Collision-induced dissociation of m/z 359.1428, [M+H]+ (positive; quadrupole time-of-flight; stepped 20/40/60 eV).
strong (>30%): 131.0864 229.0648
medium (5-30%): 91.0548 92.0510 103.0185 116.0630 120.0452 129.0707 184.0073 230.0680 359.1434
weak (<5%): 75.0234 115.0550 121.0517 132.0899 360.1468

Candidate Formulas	C19H22N2O3S (+1.1 ppm), C10H27N6O2PS2 (-5.4 ppm), C11H21ClF2N6O3 (+6.6 ppm); 91 CHNOPSFCl formulas within 10 ppm
Formula	C19H22N2O3S
Precursor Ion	C19H23N2O3S+
Fragments	131.0864 C10H11+, 120.0452 C7H6NO+, 116.0630 C9H8+, 92.0510 C6H6N+, 91.0548 C7H7+
Name	3-(dimethylsulfamoyl)-N-(2-methyl-2,3-dihydro-1H-inden-2-yl)benzamide
Smiles	CN(C)S(=O)(=O)c1cccc(C(=O)NC2(C)Cc3ccccc3C2)c1
